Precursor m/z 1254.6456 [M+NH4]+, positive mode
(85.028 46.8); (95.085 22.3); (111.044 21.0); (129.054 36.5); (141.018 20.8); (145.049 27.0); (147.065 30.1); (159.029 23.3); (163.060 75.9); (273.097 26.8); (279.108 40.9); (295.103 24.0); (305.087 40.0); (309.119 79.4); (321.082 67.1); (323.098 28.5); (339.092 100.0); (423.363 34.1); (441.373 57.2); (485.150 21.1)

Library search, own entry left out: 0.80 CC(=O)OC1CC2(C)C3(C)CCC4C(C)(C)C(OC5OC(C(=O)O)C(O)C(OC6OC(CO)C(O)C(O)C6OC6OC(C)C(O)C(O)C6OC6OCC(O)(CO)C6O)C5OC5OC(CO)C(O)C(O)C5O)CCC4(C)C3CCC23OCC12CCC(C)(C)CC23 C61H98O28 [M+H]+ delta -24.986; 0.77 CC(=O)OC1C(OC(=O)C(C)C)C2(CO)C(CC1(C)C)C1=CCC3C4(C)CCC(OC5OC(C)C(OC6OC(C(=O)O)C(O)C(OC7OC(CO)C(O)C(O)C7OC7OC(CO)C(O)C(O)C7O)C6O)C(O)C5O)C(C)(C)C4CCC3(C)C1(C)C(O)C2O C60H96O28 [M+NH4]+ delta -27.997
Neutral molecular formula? C59H96O27
PRECURSOR_FORMULA: C59H100NO27+
Annotate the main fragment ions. 441.373 C30H49O2+; 321.082 C12H17O10+; 309.119 C12H21O9+; 305.087 C12H17O9+; 279.108 C11H19O8+; 163.060 C6H11O5+; 129.054 C6H9O3+; 85.028 C4H5O2+
What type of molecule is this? Terpene glycosides
Structural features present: carboxylic acid, alcohol, glycoside
Q: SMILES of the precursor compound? CC1OC(OC2C(OC3C(O)C(C(=O)O)OC(OC4CCC5(C)C(CCC6(C)C5CCC57OCC8(CCC(C)(C)CC85)C(O)CC67C)C4(C)C)C3OC3OC(CO)C(OC4OCC(O)C(O)C4O)C(O)C3O)OC(CO)C(O)C2O)C(O)C(O)C1O
Name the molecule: Primulic acid 2
Has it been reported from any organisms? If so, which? Primula veris
Which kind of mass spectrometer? Orbitrap ID-X
Which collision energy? merged NCE 15/20/60
